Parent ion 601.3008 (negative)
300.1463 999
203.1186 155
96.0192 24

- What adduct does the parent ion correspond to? [2M-H]-
- What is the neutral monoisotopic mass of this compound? 301.1539
- Formula: C15H19N5O2
- What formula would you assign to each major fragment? 300.1463 C15H18N5O2-; 203.1186 C12H15N2O-
- Structure, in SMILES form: N(Cc1n[nH]c(=O)[nH]1)C(=O)c1ccc(N2CCCCC2)cc1
- Instrument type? Bruker timsTOF Pro 2
- Collision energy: 60 eV
- CCS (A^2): 241.1
